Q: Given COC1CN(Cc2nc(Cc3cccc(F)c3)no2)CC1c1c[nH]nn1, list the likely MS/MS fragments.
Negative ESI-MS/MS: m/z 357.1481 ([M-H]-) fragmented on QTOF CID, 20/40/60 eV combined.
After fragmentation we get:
strong (>30%): 149.0523 [C8H6FN2-] 179.0939 [C8H11N4O-]
medium (5-30%): 92.0510 [C6H6N-] 120.0574 207.0892 357.1492 [C17H18FN6O2-]
weak (<5%): 95.0304 [C6H4F-] 117.0462 120.0246 145.0527 147.0662 [C7H7N4-] 167.0937 [C7H11N4O-]
Collision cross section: 183.2
